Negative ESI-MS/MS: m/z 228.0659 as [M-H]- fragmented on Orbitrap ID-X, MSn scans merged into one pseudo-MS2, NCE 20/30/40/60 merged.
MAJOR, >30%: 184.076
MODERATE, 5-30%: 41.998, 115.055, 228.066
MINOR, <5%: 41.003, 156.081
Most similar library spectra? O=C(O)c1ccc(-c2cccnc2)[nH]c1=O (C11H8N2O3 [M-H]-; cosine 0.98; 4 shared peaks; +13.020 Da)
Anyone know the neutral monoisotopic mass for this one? 229.0739
Top-ranked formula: C13H11NO3
Are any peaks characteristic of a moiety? 41.998 = cyanate
Structure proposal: Cc1cccc(-c2ccc(C(=O)O)c(=O)[nH]2)c1
